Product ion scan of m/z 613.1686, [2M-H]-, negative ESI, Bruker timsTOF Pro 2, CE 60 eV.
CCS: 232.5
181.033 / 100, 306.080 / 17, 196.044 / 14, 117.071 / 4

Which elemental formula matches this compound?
C15H17NO4S
Which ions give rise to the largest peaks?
306.080 C15H16NO4S-, 196.044 C9H10NO2S-, 181.033 C9H9O2S-, 117.071 C9H9-
What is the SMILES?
C#CCCC(NS(=O)(=O)c1ccc2c(c1)CCC2)C(=O)O
Compound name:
(2S)-2-(2,3-dihydro-1H-indene-5-sulfonamido)hex-5-ynoic acid
